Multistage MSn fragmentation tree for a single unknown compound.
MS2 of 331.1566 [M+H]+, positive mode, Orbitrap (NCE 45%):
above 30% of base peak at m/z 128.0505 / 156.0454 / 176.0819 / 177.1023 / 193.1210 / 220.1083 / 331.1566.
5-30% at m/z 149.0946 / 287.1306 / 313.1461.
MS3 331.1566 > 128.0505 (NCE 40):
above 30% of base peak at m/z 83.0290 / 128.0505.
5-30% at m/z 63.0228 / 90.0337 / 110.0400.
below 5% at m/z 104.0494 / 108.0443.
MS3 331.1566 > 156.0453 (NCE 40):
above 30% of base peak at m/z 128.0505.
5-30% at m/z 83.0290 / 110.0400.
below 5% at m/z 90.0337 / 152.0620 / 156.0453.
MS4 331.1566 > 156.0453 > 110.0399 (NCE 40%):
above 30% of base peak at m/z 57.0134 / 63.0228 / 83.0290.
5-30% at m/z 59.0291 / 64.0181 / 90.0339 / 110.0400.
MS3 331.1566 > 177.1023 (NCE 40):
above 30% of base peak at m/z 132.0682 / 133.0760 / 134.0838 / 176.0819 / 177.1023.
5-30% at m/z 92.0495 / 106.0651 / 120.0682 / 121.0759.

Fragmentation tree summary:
C17H20FN4O2+ -(C7H7FN2O)-> C10H13N2O+
- Predicted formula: C17H19FN4O2
- Structure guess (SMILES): Cc1cc(F)cnc1C(=O)NCc1ccnc(N2CCOCC2)c1
